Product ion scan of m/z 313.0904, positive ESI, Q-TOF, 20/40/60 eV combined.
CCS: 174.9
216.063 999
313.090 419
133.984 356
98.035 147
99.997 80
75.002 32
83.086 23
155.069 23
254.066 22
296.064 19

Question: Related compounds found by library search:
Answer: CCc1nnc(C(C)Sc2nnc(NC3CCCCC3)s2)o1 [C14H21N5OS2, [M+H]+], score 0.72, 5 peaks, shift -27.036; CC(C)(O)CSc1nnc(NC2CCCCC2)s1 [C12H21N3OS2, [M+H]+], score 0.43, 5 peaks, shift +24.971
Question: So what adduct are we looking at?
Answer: [M+H]+
Question: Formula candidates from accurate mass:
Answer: C11H16N6OS2 (+1.4 ppm), C10H17F5O3S (+4.1 ppm), C16H13FN4S (-4.4 ppm), C12H16ClF3N2O2 (-6.8 ppm), C15H14F2O5 (+7.0 ppm); 60 CHNOPSFCl formulas within 10 ppm
Question: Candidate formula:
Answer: C11H16N6OS2
Question: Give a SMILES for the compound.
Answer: Nc1nnc(CSc2nnc(NC3CCCCC3)s2)o1
